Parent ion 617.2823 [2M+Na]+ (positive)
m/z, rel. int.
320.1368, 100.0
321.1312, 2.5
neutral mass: 297.1477
formula: C17H19N3O2
precursor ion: C34H38N6NaO4+
fragments: 320.1368 C17H19N3NaO2+
instrument: Bruker timsTOF Pro 2
collision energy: 40 eV
